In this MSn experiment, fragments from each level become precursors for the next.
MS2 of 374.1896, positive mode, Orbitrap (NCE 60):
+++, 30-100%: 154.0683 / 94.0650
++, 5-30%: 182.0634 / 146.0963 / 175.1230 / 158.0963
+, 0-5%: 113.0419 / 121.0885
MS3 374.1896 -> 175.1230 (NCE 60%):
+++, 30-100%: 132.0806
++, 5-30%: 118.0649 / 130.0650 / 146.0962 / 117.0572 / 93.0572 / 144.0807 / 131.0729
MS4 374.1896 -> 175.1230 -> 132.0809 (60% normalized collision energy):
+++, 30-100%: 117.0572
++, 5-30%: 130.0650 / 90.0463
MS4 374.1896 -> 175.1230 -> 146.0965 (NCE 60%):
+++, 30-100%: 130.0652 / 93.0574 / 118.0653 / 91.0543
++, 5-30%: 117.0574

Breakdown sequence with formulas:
C20H28N3O2S+ -(C9H13NO2S)-> C11H15N2+ -(C2H5N)-> C9H10N+
C20H28N3O2S+ -(C9H13NO2S)-> C11H15N2+ -(CH3N)-> C10H12N+
Question: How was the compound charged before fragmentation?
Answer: [M+H]+
Question: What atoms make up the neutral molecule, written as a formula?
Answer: C20H27N3O2S
Question: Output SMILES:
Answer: Cc1sc(CC(=O)N2CCC(O)(Cc3ccncc3)CC2)nc1C(C)C
